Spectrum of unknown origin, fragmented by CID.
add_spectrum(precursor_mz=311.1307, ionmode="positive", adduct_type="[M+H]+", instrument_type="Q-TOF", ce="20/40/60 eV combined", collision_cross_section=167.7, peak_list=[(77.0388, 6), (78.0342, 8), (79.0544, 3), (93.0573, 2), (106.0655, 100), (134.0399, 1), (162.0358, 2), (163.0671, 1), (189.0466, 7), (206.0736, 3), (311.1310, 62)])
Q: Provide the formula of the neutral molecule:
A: C17H15FN4O
Q: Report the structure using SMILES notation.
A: O=C(NCCc1cccnc1)c1c[nH]nc1-c1ccccc1F
